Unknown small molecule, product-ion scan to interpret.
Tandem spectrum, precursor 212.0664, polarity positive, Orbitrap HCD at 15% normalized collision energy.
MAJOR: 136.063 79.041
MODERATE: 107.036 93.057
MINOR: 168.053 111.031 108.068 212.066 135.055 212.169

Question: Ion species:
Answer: [M+H]+
Question: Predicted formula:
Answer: C8H9N3O4
Question: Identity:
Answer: Nicorandil
Question: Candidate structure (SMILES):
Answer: C(CNC(=O)c1cccnc1)O[N+](=O)[O-]
